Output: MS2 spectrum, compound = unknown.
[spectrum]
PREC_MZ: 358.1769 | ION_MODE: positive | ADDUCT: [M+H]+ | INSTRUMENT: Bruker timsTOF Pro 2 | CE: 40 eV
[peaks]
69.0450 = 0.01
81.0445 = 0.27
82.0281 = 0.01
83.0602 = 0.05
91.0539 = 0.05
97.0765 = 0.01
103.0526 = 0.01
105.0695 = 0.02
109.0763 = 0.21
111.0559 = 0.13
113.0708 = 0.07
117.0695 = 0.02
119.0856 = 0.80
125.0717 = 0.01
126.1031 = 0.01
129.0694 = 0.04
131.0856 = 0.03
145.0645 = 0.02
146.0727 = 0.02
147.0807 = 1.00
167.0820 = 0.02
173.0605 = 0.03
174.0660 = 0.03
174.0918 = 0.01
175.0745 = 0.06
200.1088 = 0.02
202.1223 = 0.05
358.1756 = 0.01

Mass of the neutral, [M+H]+ basis: 358.1769 - 1.0073 = 357.1696 Da
The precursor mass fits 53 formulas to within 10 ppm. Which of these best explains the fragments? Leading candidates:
C12H23N9O2S +0.2 ppm, 100%
C19H23N3O4 +2.1 ppm, 100%
C17H25F2N3OS +2.8 ppm, 99%
C13H24N7O3P +5.0 ppm, 100%
C12H20FN9O3 +6.5 ppm, 100%
Result: C19H23N3O4 (+2.1 ppm, RDBE 10). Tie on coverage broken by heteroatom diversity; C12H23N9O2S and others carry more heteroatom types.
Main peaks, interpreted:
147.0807 C10H11O+, loss of C9H13N3O3
119.0856 C9H11+, loss of C10H13N3O4
111.0559 C5H7N2O+, loss of C14H17NO3
109.0763 C6H9N2+, loss of C13H15NO4
81.0445 C4H5N2+, loss of C15H19NO4
Structural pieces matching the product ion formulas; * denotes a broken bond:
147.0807 *C1Cc2cc(C)c(C)cc2O1
119.0856 *Cc1cc(C)c(C)cc1*
111.0559 *Cc1nc(CC)no1
These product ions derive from CCc1noc(COC2CN(C(=O)C3Cc4cc(C)c(C)cc4O3)C2)n1, molecular formula C19H23N3O4.
